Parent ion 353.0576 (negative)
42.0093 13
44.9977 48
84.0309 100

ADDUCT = [M+HCOO]-
CANDIDATE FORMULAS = C17H9FN2O3 (-1.0 ppm), C12H10ClFN6O (+1.7 ppm), C10H9FN8OS (-3.3 ppm); 42 CHNOPSFCl formulas within 5 ppm
FORMULA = C12H10ClFN6O
PRECURSOR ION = C13H11ClFN6O3-
FRAGMENTS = 84.0309 CH2N5-
SMILES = Nc1nnnn1NCc1ccc(-c2ccc(F)c(Cl)c2)o1
INSTRUMENT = Orbitrap ID-X
COLLISION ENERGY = 60% (normalized)
